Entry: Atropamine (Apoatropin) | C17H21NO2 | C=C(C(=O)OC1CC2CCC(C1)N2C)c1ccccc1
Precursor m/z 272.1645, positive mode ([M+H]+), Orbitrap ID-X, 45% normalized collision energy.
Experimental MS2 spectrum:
DOMINANT (30-100%): 93.0696 [C7H9+], 124.1118 [C8H14N+] | INTERMEDIATE (5-30%): 91.0539 [C7H7+], 272.1648 [C17H22NO2+] | MINOR (0-5%): 67.0540 [C5H7+], 95.0488 [C6H7O+], 95.0852 [C7H11+], 103.0539 [C8H7+]
